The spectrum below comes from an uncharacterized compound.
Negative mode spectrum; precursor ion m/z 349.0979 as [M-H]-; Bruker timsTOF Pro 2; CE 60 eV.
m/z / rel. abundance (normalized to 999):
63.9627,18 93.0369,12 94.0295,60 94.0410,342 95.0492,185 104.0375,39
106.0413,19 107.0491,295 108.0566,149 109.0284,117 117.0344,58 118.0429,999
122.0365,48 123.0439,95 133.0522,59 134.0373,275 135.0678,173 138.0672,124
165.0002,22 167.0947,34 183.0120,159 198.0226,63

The [M-H]- assignment implies a neutral mass of 349.0979 + 1.0073 = 350.1052 Da.
Mass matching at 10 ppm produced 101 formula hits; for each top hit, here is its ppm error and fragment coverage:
C13H12F2N8O2 +0.1 ppm, 99%
C15H18N4O4S +0.9 ppm, 100%
C14H16FN6O2P -1.3 ppm, 99%
C12H19FN4O5S -2.4 ppm, 100%
C10H19ClN8O2S +3.3 ppm, 100%
Candidate C15H18N4O4S preferred (+0.9 ppm, RDBE 9); candidates such as C12H19FN4O5S achieve the same coverage only with more heteroatom kinds.
Fragment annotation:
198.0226 C8H8NO3S-, loss of C7H9N3O
183.0120 C8H7O3S-, loss of C7H10N4O
138.0672 C6H8N3O-, loss of C9H9NO3S
135.0678 C6H7N4-, loss of C9H10O4S
134.0373 C6H4N3O-, loss of C9H13NO3S
133.0522 C6H5N4-, loss of C9H12O4S
108.0566 C5H6N3-, loss of C10H11NO4S
107.0491 C7H7O-, loss of C8H10N4O3S
94.0410 C4H4N3-, loss of C11H13NO4S
The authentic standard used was 4-[(3S,4S)-1-(2,3-dihydro-1-benzofuran-5-sulfonyl)-4-methoxypyrrolidin-3-yl]-1H-1,2,3-triazole, C15H18N4O4S, SMILES S(=O)(=O)(c1ccc2c(c1)CCO2)N1CC(OC)C(c2c[nH]nn2)C1.
